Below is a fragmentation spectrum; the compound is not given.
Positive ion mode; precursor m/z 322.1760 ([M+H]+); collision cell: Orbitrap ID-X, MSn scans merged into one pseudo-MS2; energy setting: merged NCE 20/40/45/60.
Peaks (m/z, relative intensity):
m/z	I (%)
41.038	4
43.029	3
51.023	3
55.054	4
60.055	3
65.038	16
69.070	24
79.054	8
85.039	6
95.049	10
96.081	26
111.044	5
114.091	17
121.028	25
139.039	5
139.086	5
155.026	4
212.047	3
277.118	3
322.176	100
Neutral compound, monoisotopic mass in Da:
321.1689
Elemental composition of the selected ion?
C16H24N3O4+
Peak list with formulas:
139.086 C7H11N2O+, 121.028 C7H5O2+, 111.044 C6H7O2+, 96.081 C6H10N+, 95.049 C6H7O+, 79.054 C6H7+, 69.070 C5H9+, 65.038 C5H5+
Fragment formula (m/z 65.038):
C5H5+
Fragment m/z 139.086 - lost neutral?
C9H13NO3
Which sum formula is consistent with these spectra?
C16H23N3O4
Unsaturation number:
7
Chemical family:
Benzene and substituted derivatives / Benzoic acids and derivatives
Functional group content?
ester; guanidine; benzene ring
Structure, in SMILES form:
CCOC(=O)c1ccc(OC(=O)CCCCCN=C(N)N)cc1
Can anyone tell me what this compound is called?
gabexate
